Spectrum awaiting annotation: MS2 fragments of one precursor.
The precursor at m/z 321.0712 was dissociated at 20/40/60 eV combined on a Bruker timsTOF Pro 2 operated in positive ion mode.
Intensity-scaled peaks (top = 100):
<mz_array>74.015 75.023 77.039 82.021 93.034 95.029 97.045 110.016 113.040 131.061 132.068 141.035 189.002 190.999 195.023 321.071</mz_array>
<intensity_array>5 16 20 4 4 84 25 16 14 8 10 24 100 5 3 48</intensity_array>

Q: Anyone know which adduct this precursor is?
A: [M+H]+
Q: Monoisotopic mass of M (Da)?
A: 320.0631
Q: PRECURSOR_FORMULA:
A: C15H14FN2O3S+
Q: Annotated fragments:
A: 189.002 C7H6FO3S+, 97.045 C6H6F+, 95.029 C6H4F+
Q: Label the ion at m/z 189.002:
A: C7H6FO3S+
Q: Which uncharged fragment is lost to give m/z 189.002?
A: C8H8N2
Q: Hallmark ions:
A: 77.039 = phenyl
Q: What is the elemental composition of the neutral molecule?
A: C15H13FN2O3S
Q: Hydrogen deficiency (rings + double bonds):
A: 10
Q: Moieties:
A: methoxy; benzene ring; imidazole; aryl fluoride
Q: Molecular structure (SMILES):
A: c1(OC)cc(F)ccc1S(=O)(=O)n1c(C)nc2ccccc21
Q: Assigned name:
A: 1-(4-fluoro-2-methoxybenzenesulfonyl)-2-methyl-1H-1,3-benzodiazole
